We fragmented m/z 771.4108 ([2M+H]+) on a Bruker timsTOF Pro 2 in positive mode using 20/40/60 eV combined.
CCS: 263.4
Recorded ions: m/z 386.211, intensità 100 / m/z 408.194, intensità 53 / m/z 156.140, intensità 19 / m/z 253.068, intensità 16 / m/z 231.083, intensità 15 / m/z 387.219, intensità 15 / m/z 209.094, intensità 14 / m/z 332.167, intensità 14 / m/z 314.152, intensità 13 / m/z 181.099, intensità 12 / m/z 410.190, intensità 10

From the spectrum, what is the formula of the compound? C18H31N3O4S
Best-matching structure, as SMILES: C1CC1S(=O)(=O)N1CCCC(NC(=O)N2CCCC(OC3CCC3)C2)C1
